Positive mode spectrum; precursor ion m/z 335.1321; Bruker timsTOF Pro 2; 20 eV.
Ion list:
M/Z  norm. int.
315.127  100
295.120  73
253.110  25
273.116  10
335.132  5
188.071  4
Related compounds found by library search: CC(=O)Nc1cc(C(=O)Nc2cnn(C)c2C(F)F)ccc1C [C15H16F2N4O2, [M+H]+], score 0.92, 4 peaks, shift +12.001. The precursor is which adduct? [M+H]+. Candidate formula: C16H16F2N4O2. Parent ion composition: C16H17F2N4O2+. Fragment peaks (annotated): 315.127 C16H16FN4O2+; 295.120 C16H15N4O2+; 188.071 C11H10NO2+. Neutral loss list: FH (hydrogen fluoride) to 315.127. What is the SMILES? CC(=O)N1CCc2cc(C(=O)Nc3c(C(F)F)n[nH]c3C)ccc21.
